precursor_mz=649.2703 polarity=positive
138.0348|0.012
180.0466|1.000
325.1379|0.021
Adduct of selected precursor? [2M+H]+
What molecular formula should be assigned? C16H21FN2O2S
Candidate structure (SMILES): CC(=O)Nc1cc(C(=O)N2CCSC(C(C)C)C2)ccc1F
Name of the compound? N-{2-fluoro-5-[2-(propan-2-yl)thiomorpholine-4-carbonyl]phenyl}acetamide
Instrument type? Bruker timsTOF Pro 2
Which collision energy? 60 eV
CCS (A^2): 238.4
